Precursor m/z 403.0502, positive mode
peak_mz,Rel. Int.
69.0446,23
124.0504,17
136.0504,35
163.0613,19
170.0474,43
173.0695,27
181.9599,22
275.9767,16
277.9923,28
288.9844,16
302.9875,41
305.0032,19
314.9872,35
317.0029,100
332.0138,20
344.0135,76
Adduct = [M+H]+
Formula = C16H15BrN6O2
Fragments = 344.0135 C14H11BrN5O+, 314.9872 C13H8BrN4O+, 170.0474 C10H6N2O+
Smiles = CNC(=O)Cn1cc(Nc2cc(Oc3ccccc3Br)ncn2)cn1
Instrument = Orbitrap ID-X
Collision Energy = 45% (normalized)
